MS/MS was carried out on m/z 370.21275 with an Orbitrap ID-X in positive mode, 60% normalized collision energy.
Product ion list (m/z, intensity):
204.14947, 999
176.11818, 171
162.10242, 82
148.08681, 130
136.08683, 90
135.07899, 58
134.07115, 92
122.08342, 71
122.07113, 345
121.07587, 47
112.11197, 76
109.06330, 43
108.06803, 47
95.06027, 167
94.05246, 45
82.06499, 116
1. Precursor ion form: [M+H]+
2. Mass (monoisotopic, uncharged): 369.2052
3. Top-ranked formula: C21H27N3O3
4. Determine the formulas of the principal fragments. 204.14947 C12H18N3+, 176.11818 C10H14N3+, 148.08681 C8H10N3+, 136.08683 C7H10N3+, 134.07115 C7H8N3+, 122.07113 C6H8N3+, 95.06027 C5H7N2+, 82.06499 C5H8N+
5. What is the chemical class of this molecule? Benzenoids > Benzene and substituted derivatives > Benzoic acids and derivatives
6. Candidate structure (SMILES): CCOC(=O)c1ccc(OCCC2CCN(c3ccc(C)nn3)CC2)cc1
7. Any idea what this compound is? Pirodavir
